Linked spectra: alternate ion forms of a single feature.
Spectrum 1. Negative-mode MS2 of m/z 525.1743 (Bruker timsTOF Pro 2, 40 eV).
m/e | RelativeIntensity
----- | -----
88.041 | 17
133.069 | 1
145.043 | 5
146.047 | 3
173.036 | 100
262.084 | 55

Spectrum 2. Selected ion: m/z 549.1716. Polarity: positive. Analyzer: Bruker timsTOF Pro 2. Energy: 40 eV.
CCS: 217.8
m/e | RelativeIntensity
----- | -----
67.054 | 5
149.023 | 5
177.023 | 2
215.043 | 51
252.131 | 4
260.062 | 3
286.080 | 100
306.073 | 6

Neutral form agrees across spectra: 263.0908 from 525.1743 as [2M-H]-; 263.0912 from 549.1716 as [2M+Na]+.
Formula: C12H13N3O4
Fragments: from the [2M+Na]+ precursor, 286.080 C12H13N3NaO4+
Smiles: CC(NC(=O)Cn1c(=O)[nH]c2ccccc21)C(=O)O
